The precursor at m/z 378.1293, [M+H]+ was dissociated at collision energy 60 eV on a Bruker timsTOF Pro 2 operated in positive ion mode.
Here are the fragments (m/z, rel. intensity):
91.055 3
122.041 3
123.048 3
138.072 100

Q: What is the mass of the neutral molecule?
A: 377.1209
Q: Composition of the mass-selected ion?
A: C18H21FN3O3S+
Q: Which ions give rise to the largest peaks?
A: 138.072 C8H9FN+
Q: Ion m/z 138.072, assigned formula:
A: C8H9FN+
Q: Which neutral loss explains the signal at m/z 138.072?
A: C10H12N2O3S
Q: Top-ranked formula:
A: C18H20FN3O3S
Q: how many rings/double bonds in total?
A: 10
Q: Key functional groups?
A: amide; aniline nitrogen; sulfonamide; benzene ring; piperazine; aryl fluoride
Q: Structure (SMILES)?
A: CC(=O)Nc1ccc(S(=O)(=O)N2CCN(c3ccccc3F)CC2)cc1
Q: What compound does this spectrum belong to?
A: N-(4-{[4-(2-fluorophenyl)piperazin-1-yl]sulfonyl}phenyl)acetamide
